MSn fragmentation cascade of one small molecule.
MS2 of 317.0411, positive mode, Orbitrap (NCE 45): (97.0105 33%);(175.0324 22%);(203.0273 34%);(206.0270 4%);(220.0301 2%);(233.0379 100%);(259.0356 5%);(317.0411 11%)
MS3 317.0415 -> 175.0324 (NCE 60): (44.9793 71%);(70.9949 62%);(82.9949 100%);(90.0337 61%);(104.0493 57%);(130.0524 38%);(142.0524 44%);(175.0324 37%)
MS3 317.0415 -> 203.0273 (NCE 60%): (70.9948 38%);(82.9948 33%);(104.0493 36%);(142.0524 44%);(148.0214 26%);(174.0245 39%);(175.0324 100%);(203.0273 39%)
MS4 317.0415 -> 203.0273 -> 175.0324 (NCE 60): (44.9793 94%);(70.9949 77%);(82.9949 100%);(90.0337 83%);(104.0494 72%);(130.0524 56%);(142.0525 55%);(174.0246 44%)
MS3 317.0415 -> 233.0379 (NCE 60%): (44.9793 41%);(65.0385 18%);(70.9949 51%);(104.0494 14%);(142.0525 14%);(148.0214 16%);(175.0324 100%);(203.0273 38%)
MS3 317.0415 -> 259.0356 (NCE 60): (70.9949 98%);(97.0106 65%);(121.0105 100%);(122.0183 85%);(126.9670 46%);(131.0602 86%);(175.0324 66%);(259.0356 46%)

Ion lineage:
C15H13N2O2S2+ -(C6H6O2S)-> C9H7N2S+
C15H13N2O2S2+ -(C5H6OS)-> C10H7N2OS+ -(CO)-> C9H7N2S+
C15H13N2O2S2+ -(C4H4S)-> C11H9N2O2S+
C15H13N2O2S2+ -(C2H2O2)-> C13H11N2S2+
What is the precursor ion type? [M+H]+. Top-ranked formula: C15H12N2O2S2. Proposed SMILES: c1cc(Cc2csc(Nc3ccc4c(c3)OCO4)n2)cs1.
